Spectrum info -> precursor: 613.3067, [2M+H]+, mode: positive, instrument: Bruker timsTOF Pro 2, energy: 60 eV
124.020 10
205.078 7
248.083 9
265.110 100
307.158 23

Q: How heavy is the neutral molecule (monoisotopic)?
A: 306.1492
Q: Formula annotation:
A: C15H19FN4O2
Q: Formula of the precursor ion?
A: C30H39F2N8O4+
Q: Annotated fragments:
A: 248.083 C12H11FN3O2+
Q: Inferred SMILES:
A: CC(C)N1C(=O)NC2CN(C(=O)c3ccncc3F)CCC21
Q: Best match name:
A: (3aR,7aS)-5-(3-fluoropyridine-4-carbonyl)-1-(propan-2-yl)-octahydro-1H-imidazo[4,5-c]pyridin-2-one
